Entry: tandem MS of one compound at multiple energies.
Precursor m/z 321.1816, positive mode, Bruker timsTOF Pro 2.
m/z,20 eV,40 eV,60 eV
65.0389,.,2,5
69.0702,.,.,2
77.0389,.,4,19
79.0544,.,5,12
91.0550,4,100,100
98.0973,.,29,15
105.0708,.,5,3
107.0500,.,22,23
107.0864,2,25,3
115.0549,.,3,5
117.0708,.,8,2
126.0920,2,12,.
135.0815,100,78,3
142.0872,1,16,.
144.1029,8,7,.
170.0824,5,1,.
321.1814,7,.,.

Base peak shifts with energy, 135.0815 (C9H11O+) first, then 91.0550 (C7H7+) at the top of the ramp.
{"adduct": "[M+H]+", "formula": "C17H24N2O4", "smiles": "CCOc1ccccc1CNC(=O)N1CCC(C)C(C(=O)O)C1"}
